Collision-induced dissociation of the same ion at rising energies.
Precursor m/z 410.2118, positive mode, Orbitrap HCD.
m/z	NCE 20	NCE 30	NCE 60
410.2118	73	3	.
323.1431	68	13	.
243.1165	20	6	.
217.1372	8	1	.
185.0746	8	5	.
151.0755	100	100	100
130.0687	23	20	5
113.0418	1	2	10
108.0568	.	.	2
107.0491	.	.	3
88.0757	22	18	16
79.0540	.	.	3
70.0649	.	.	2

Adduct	[M+H]+
Fragments	323.1431 C16H23N2O3S+, 151.0755 C9H11O2+, 130.0687 C6H12NS+, 113.0418 C6H9S+, 88.0757 C4H10NO+
Formula	C20H31N3O4S
Smiles	COc1ccc(CNC(=O)NCC2(N3CCOCC3)CCSCC2)cc1OC
